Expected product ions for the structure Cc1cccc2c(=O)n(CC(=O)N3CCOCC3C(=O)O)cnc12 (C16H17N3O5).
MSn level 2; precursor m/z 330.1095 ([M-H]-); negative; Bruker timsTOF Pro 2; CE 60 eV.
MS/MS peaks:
116.050  1.00
118.065  0.12
130.050  0.06 C5H8NO3-
145.076  0.08 C9H9N2-
146.061  0.08
158.049  0.24 C9H6N2O-
159.057  0.39 C9H7N2O-
173.072  0.33 C10H9N2O-
Ion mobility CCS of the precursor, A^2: 191.8
